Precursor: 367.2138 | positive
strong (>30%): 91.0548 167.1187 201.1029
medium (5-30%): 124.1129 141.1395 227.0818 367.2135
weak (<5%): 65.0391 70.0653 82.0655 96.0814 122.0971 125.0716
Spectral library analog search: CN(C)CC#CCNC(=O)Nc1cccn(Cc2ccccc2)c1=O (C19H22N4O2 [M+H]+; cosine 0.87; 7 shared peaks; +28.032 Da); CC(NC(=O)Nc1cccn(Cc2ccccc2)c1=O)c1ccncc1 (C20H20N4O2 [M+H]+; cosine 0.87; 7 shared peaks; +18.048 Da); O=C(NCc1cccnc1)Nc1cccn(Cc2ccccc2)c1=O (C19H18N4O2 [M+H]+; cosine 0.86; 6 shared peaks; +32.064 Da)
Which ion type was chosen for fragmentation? [M+H]+
Formulas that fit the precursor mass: C13H28ClFN8O (+1.8 ppm), C21H26N4O2 (+2.6 ppm), C17H34O6S (-3.0 ppm), C17H32ClFN2O3 (-5.5 ppm), C17H22N10 (+9.9 ppm); 41 CHNOPSFCl formulas within 10 ppm
MolecularFormula: C21H26N4O2
Identity: 1-(1-benzyl-2-oxo-1,2-dihydropyridin-3-yl)-3-(1-cyclopropylpiperidin-4-yl)urea
SMILES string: c1cccc(Cn2cccc(NC(=O)NC3CCN(C4CC4)CC3)c2=O)c1
MS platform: Bruker timsTOF Pro 2
CE: stepped 20/40/60 eV
Collision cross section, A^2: 191.9
